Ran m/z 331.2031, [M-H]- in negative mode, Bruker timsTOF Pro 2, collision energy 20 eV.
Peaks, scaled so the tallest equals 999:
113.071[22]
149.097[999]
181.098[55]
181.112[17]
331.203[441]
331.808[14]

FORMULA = C19H28N2O3
PRECURSOR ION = C19H27N2O3-
FRAGMENTS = 181.098 C9H13N2O2-; 149.097 C10H13O-
NAME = 1-[4-(4-tert-butylphenoxy)butanoyl]pyrrolidine-3-carboxamide
SMILES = CC(C)(C)c1ccc(OCCCC(=O)N2CCC(C(N)=O)C2)cc1
